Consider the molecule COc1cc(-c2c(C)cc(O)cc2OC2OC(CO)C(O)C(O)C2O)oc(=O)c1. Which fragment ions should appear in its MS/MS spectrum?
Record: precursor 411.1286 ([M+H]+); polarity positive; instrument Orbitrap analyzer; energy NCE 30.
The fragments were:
# m/z (Th)|I|label
151.0390|0.16|C8H7O3+
207.0654|0.05|C11H11O4+
249.0757|1.00|C13H13O5+
